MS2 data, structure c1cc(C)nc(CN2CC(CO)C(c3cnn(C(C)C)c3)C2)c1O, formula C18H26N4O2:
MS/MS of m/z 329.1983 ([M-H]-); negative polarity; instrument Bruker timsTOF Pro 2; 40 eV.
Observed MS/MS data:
119.061 7
120.044 5
121.053 100
135.056 3
137.071 86
149.072 16
299.189 3
329.199 18
Ion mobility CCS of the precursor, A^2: 183.1
